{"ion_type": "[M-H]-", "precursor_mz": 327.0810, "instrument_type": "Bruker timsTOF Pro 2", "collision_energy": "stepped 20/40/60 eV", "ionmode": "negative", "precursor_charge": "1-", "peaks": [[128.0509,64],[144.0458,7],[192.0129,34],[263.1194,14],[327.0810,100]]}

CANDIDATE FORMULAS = C8H18FN6O3PS (0.0 ppm), C17H16N2O3S (+0.3 ppm), C17H13F5O (-1.2 ppm), C14H20ClF3OS (+2.2 ppm), C15H21O4PS (-4.7 ppm); 79 CHNOPSFCl formulas within 10 ppm
FORMULA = C17H16N2O3S
SMILES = Cc1ccc(NS(=O)(=O)c2cccc3ncccc23)c(C)c1O
